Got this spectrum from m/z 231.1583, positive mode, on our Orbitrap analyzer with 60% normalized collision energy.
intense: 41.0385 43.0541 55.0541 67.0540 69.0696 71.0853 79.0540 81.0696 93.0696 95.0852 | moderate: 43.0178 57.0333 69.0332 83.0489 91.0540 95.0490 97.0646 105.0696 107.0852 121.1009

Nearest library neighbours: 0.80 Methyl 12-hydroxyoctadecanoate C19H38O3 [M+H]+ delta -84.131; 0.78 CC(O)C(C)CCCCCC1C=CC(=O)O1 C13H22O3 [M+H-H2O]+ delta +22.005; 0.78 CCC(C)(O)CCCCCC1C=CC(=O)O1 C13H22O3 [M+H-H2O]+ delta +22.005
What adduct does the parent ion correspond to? [M+H]+
Elemental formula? C12H22O4
Assign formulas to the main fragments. 95.0852 C7H11+, 93.0696 C7H9+, 71.0853 C5H11+, 69.0696 C5H9+, 67.0540 C5H7+, 55.0541 C4H7+, 43.0541 C3H7+, 41.0385 C3H5+
What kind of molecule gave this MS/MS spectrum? Organoheterocyclic compounds > Oxolanes
Q: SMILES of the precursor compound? CCC(O)C(C)C1CCC(C(C)C(=O)O)O1
